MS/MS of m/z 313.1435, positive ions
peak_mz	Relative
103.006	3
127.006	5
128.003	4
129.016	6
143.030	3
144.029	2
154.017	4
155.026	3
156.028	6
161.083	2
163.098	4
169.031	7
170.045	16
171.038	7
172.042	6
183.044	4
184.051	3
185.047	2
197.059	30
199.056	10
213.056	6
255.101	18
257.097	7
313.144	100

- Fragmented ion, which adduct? [M+H]+
- Formulas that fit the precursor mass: C9H18F2N6O4 (+1.5 ppm), C10H14F2N10 (-2.8 ppm), C14H21ClN4O2 (+2.9 ppm), C14H20F4O3 (+4.4 ppm), C17H25FS2 (-6.2 ppm); 40 CHNOPSFCl formulas within 10 ppm
- What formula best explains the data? C14H21ClN4O2
- Write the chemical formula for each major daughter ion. 170.045 C7H9ClN3+
- Which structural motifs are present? morpholine; pyrimidine; aryl chloride
- Translate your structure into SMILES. CC1COCCN1c1ncc(Cl)c(N2CCOCC2C)n1
- Which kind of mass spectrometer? Bruker timsTOF Pro 2
- Which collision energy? 20/40/60 eV combined
- Collision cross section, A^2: 173.3
